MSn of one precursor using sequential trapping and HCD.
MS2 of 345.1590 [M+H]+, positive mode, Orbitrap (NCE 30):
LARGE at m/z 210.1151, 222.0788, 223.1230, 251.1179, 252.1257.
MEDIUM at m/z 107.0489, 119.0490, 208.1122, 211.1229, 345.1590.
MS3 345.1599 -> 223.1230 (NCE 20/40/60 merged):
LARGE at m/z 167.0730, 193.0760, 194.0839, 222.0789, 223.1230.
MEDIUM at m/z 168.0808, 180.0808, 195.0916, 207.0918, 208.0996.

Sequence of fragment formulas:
C22H21N2O2+ -(C7H6O2)-> C15H15N2+
Question: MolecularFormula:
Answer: C22H20N2O2
Question: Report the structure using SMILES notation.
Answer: CCn1c2ccccc2c2cc(NC(=O)COc3ccccc3)ccc21
